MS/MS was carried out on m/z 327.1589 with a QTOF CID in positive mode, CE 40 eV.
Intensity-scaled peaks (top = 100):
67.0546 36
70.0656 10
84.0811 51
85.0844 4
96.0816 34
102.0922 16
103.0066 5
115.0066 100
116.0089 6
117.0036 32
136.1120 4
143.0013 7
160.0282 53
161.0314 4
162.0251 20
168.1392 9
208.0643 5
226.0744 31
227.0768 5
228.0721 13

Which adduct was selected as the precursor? [M+H]+
State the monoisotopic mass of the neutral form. 326.1510
Elemental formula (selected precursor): C15H24ClN4O2+
Peak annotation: 226.0744 C10H13ClN3O+, 160.0282 C5H7ClN3O+, 115.0066 C4H4ClN2+, 102.0922 C5H12NO+, 96.0816 C6H10N+, 84.0811 C5H10N+, 70.0656 C4H8N+, 67.0546 C5H7+
Annotation, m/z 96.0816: C6H10N+
Q: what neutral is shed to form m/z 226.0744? C5H11NO
Substructure-indicative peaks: 70.0656 = pyrrolinium (proline/pyrrolidine immonium)
MolecularFormula: C15H23ClN4O2
What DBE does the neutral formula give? 6
Which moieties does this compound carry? amide, methoxy, tertiary amine, pyrrolidine, pyrazole, aryl chloride
Structure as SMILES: COC1CCN(C2CCCC2NC(=O)Cn2cc(Cl)cn2)C1
What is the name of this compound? 2-(4-chloro-1H-pyrazol-1-yl)-N-[(1R,2S)-2-(3-methoxypyrrolidin-1-yl)cyclopentyl]acetamide
